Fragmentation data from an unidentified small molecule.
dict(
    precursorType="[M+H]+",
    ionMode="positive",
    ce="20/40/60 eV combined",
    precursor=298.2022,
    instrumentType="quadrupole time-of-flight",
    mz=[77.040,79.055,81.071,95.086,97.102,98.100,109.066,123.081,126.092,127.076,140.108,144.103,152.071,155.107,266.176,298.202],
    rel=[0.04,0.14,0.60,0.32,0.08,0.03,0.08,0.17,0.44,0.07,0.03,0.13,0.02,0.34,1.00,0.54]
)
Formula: C16H27NO4
Smiles: COC1CCCC(CC(=O)NC2CCC(C(=O)O)CC2)C1
